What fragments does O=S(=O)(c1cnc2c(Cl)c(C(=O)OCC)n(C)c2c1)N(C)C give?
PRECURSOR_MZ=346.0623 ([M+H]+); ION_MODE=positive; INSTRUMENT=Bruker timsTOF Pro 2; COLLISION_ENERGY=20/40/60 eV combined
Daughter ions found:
peak|mz|Height [%]
1|165.0219|12
2|167.0378|8
3|199.0273|6
4|210.0197|56
5|211.0270|32
6|227.0225|11
7|318.0316|33
8|346.0631|100
Collision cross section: 177.7
